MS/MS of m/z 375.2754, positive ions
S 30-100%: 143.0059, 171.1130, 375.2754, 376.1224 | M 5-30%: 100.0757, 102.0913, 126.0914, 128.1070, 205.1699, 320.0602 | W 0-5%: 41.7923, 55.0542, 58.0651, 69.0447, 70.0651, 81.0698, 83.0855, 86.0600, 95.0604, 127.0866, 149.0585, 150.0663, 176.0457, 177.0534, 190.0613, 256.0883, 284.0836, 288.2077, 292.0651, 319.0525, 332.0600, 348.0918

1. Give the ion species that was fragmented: [M+H]+
2. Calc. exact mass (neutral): 374.2682
3. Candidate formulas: C21H34N4O2 (-0.1 ppm), C14H34N10S (-2.0 ppm), C14H31FN10O (+4.0 ppm); 10 CHNOPSFCl formulas within 5 ppm
4. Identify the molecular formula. C21H34N4O2
5. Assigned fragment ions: 288.2077 C17H26N3O+, 205.1699 C13H21N2+, 190.0613 C9H8N3O2+, 128.1070 C7H14NO+, 126.0914 C7H12NO+, 102.0913 C5H12NO+, 100.0757 C5H10NO+, 83.0855 C6H11+
6. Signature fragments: 100.0757 = methylene-morpholinium
7. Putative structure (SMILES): CCCCC1CCC(c2nc(C#N)c(NCCCN3CCOCC3)o2)CC1
8. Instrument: Orbitrap ID-X
9. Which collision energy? merged NCE 15/20/45/60
